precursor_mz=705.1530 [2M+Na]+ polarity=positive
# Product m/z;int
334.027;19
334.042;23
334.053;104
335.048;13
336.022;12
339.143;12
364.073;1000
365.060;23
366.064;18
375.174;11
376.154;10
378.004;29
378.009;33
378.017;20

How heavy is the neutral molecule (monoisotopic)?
341.0834
Q: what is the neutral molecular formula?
C17H15N3O3S
Determine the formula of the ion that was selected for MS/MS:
C34H30N6NaO6S2+
Major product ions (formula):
364.073 C17H15N3NaO3S+
Double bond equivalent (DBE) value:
12
Instrument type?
Bruker timsTOF Pro 2
CE:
20/40/60 eV combined
Collision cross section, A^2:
253.0
